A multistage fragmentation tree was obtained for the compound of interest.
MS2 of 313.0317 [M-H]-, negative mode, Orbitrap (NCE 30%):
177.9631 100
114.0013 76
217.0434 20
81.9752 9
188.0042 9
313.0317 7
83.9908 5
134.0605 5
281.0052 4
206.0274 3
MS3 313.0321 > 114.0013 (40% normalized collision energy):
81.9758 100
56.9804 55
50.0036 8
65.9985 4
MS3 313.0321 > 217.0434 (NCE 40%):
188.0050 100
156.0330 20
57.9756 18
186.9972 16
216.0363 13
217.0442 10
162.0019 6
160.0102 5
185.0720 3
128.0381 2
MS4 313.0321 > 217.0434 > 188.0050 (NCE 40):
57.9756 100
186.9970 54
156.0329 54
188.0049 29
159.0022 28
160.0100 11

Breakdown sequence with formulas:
C12H13N2O4S2- -(C8H9NO3S)-> C4H4NOS-
Identify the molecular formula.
C12H14N2O4S2
Proposed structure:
CCN(c1cccc(O)c1)S(=O)(=O)c1csnc1OC
